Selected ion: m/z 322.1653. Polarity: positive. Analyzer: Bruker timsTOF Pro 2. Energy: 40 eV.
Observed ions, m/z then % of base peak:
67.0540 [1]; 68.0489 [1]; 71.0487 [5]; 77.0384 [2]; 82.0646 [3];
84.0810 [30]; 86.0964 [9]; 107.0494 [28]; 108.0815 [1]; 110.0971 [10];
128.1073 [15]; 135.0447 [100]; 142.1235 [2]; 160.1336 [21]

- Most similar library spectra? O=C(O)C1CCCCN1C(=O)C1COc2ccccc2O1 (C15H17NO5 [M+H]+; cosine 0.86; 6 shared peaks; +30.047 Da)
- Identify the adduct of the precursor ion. [M+H]+
- Formula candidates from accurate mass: C13H19F4N5 (+1.1 ppm), C17H23NO5 (+1.2 ppm), C7H22ClF2N9O (-7.4 ppm), C21H23NS (+9.0 ppm), C10H23F4N5S (-9.4 ppm); 27 CHNOPSFCl formulas within 10 ppm
- Identify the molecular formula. C17H23NO5
- Candidate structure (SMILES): COCC1CN(C(=O)Cc2ccc(C(=O)O)cc2)CC(C)(C)O1
